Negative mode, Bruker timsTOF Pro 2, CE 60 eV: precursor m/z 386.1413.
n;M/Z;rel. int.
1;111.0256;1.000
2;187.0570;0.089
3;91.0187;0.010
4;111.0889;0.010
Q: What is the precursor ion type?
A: [M-H]-
Q: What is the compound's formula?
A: C21H22FNO5
Q: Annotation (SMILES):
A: O=C(O)CCN(C(=O)c1ccc(Oc2cccc(F)c2)cc1)C1CCOCC1
